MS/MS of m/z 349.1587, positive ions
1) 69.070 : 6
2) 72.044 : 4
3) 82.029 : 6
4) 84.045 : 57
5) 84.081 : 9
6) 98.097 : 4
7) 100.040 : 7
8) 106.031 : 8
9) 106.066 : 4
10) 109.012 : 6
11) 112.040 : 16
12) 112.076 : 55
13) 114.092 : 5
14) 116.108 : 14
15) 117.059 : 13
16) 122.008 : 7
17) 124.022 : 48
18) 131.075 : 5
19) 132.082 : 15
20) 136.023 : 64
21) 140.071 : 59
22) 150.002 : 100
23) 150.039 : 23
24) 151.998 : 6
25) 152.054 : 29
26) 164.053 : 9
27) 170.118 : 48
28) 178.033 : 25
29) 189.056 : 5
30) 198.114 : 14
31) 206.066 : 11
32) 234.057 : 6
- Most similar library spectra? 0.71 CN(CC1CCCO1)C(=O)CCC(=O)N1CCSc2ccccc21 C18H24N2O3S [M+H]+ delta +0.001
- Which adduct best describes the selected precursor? [M+H]+
- MolecularFormula: C18H24N2O3S
- Parent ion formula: C18H25N2O3S+
- Major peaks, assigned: 150.002 C7H4NOS+; 140.071 C7H10NO2+; 136.023 C7H6NS+; 112.076 C6H10NO+; 84.045 C4H6NO+
- Top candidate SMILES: CC1CN(C(=O)CCC(=O)N2CCSc3ccccc32)C(C)CO1
- Instrument: Bruker timsTOF Pro 2
- Energy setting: 60 eV
- Collision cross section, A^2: 184.7
